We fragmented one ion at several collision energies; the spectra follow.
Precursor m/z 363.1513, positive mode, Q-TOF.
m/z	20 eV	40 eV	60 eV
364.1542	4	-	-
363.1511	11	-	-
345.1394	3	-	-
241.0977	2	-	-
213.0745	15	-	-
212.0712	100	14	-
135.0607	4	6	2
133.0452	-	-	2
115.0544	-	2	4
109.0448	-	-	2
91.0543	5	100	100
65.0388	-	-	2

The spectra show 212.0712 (C13H10NO2+) as the strongest signal at low energy, with 91.0543 (C7H7+) taking its place at high energy.
Which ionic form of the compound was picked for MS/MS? [M+H]+
Note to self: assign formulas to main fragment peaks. 212.0712 C13H10NO2+, 91.0543 C7H7+
Proposed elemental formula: C22H19FN2O2
Connectivity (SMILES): O=C(NC1CC1c1cccc(F)c1)c1cccn(Cc2ccccc2)c1=O
